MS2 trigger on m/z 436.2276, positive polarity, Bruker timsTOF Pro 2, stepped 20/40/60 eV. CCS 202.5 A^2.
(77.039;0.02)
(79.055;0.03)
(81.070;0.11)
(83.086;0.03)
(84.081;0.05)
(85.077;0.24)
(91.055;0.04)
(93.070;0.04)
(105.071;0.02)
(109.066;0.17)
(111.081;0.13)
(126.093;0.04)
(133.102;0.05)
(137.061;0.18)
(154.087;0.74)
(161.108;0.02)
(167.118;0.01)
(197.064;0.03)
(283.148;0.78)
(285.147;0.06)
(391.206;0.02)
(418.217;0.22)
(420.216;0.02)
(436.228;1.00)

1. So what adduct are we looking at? [M+H]+
2. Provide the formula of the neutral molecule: C22H33N3O4S
3. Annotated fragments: 418.217 C22H32N3O3S+, 154.087 C8H12NO2+, 85.077 C4H9N2+
4. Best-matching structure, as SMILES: CCC(C)c1ccc(S(=O)(=O)N2CCN(C(=O)CCC3(C)CCC(=O)N3)CC2)cc1
